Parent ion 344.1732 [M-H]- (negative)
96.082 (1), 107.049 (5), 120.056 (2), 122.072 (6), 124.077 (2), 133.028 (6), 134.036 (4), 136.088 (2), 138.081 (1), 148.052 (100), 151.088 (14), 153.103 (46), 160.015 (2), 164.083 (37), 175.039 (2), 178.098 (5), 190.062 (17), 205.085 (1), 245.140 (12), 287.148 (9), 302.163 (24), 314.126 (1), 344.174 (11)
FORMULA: C17H23N5O3
PRECURSOR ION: C17H22N5O3-
RDBE: 9
GROUPS: amide, lactam, urea, pyridine, piperidine
SMILES: CC(=O)N(C)c1ccc(NC(=O)N2CCCC3C(=O)N(C)CC32)cn1
INSTRUMENT: Bruker timsTOF Pro 2
COLLISION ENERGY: 40 eV
CCS: 192.2
